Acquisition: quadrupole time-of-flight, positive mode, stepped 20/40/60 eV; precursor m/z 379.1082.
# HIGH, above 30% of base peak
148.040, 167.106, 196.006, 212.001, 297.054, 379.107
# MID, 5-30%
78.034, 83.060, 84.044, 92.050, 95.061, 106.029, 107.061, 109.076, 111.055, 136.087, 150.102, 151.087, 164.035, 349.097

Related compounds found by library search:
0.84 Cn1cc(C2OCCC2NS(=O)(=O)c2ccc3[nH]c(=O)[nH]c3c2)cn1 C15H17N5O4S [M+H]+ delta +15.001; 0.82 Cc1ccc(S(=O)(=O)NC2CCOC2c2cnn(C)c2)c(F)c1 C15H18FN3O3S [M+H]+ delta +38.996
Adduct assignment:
[M+H]+
Which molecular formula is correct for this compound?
C16H18N4O5S
Translate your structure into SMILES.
Cn1cc(C2OCCC2NS(=O)(=O)c2ccc3c(c2)NC(=O)CO3)cn1
